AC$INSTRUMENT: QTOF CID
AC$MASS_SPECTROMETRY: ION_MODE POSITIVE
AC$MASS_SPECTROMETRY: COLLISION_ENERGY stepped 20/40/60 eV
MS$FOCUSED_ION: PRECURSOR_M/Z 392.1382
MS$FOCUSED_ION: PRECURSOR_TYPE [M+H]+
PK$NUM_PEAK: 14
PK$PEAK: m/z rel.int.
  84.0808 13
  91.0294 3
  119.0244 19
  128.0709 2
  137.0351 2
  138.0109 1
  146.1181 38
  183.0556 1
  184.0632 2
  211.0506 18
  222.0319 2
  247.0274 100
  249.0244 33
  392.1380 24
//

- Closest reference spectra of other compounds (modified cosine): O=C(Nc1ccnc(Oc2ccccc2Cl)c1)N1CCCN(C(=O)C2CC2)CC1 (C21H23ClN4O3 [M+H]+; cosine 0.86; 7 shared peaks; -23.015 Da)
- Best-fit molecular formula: C19H22ClN3O4
- Determine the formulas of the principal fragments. 247.0274 C12H8ClN2O2+; 211.0506 C12H7N2O2+; 146.1181 C7H16NO2+; 119.0244 C6H3N2O+; 91.0294 C5H3N2+; 84.0808 C5H10N+
- Are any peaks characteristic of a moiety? 84.0808 = tetrahydropyridinium (piperidine type)
- Structural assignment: O=C(Nc1ccnc(Oc2ccccc2Cl)c1)N1CCCC(OCCO)C1
